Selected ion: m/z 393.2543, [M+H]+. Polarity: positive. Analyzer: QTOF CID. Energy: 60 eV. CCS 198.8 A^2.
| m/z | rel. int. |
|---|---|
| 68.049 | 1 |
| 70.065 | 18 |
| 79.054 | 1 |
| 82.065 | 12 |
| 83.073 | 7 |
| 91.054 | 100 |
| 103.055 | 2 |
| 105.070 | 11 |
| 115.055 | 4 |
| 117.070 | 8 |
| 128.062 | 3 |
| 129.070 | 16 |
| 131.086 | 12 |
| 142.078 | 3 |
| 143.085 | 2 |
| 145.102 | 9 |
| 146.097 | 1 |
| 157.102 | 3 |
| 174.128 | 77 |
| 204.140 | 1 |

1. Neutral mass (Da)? 392.2464
2. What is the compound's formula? C25H32N2O2
3. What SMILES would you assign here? O=C(CN1CCCC1Cc1ccccc1)NCC1(c2ccccc2)CCOCC1
4. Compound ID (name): 2-(2-benzylpyrrolidin-1-yl)-N-[(4-phenyloxan-4-yl)methyl]acetamide
